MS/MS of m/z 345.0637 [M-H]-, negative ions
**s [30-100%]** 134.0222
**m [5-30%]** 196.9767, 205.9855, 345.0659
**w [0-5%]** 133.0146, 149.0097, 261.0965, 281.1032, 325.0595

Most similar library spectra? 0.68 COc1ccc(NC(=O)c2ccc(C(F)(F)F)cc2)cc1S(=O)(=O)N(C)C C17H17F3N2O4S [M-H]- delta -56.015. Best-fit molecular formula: C13H13F3N4O2S. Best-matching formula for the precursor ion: C13H12F3N4O2S-. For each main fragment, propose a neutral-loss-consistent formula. 196.9767 C5H2F3NO2S-, 134.0222 C5H3F3N-. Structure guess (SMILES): O=S(=O)(Nc1cnc(CC2CC2)nc1)c1c[nH]c(C(F)(F)F)c1. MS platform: Orbitrap ID-X. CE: NCE 30.
